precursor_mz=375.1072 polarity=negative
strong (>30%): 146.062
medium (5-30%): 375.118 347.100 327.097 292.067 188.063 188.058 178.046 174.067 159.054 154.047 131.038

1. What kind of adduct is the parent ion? [M-H]-
2. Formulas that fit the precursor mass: C18H15F3N4O2 (-0.6 ppm), C11H24N2O10S (-1.8 ppm), C18H21ClN4OS (+5.4 ppm), C17H23Cl2FN2O2 (+6.4 ppm); 132 CHNOPSFCl formulas within 10 ppm
3. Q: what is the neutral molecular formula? C18H15F3N4O2
4. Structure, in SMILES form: COc1cccc(-n2cc(C(=O)NCC(F)(F)c3cccc(F)c3)nn2)c1
5. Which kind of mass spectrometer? Bruker timsTOF Pro 2
6. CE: 20 eV
7. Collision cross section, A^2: 182.4
